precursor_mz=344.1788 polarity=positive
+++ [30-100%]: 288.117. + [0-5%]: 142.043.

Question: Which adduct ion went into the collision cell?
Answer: [M+H]+
Question: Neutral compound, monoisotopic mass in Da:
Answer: 343.1718
Question: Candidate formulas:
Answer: C18H27ClFNO2 (+0.3 ppm), C19H25N3OS (-0.9 ppm), C11H27ClFN7S (-1.7 ppm), C14H25F4N3S (+2.9 ppm), C16H26FN3O2S (-4.2 ppm); 20 CHNOPSFCl formulas within 5 ppm
Question: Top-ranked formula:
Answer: C19H25N3OS
Question: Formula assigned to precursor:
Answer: C19H26N3OS+
Question: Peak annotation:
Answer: 288.117 C15H18N3OS+
Question: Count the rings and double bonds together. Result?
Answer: 9
Question: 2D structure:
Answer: CCC(C(=O)Nc1c2c(nn1C(C)(C)C)CSC2)c1ccccc1
Question: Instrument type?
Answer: Orbitrap ID-X
Question: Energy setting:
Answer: 20% (normalized)
